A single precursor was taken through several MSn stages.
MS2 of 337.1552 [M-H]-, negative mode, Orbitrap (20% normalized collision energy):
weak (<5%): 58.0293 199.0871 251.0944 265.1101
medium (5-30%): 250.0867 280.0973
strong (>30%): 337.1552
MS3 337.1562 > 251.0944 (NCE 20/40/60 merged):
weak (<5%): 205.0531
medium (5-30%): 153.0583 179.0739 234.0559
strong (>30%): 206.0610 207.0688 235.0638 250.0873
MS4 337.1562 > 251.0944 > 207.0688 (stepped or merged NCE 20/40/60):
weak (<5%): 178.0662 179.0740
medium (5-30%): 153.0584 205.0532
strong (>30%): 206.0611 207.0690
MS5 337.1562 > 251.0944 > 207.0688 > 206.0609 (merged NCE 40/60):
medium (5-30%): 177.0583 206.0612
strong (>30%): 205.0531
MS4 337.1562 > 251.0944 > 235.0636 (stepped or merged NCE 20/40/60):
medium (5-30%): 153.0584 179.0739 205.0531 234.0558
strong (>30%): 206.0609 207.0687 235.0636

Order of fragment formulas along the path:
C20H21N2O3- -(C4H8NO)-> C16H13NO2- -(C2H4O)-> C14H9NO- -(H)-> C14H8NO-
C20H21N2O3- -(C4H8NO)-> C16H13NO2- -(CH4)-> C15H9NO2-
1. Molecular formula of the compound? C20H22N2O3
2. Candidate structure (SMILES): COc1cccc(C(CNC(C)=O)c2c[nH]c3ccccc23)c1OC
